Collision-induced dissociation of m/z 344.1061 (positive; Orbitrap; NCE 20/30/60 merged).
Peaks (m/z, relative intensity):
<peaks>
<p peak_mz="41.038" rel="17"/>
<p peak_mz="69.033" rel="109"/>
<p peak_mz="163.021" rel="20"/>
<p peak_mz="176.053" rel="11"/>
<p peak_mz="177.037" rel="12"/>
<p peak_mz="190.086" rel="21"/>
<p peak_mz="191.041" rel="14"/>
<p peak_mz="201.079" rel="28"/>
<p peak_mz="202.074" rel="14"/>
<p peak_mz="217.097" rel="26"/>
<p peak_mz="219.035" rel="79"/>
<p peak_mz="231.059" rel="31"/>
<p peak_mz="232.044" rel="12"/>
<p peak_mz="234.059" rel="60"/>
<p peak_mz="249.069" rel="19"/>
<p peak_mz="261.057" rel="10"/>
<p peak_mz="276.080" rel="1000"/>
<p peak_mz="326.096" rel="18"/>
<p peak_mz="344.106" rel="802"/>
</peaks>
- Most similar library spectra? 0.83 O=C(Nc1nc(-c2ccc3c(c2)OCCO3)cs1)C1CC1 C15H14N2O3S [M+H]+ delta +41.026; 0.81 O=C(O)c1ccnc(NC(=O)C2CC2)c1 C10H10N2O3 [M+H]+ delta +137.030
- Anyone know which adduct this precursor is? [M+H]+
- Provide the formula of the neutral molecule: C17H17N3O3S
- Formula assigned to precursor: C17H18N3O3S+
- What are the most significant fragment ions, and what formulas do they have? 276.080 C13H14N3O2S+, 231.059 C12H11N2OS+, 69.033 C4H5O+
- Molecular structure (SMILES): Cc1sc(NC(=O)C2CC2)nc1-c1ccc2c(c1)N(C)C(=O)CO2
